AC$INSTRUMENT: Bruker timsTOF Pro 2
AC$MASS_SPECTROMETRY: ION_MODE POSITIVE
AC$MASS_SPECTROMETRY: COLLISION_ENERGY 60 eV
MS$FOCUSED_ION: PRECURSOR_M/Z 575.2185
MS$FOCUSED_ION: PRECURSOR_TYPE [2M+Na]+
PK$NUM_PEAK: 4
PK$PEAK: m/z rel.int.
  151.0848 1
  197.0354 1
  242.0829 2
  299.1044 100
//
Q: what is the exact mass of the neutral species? 276.1144. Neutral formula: C11H20N2O4S. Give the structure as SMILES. O=C1NCC(C)(C)C1NS(=O)(=O)CC1CCCO1. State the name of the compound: N-(4,4-dimethyl-2-oxopyrrolidin-3-yl)-1-(oxolan-2-yl)methanesulfonamide.
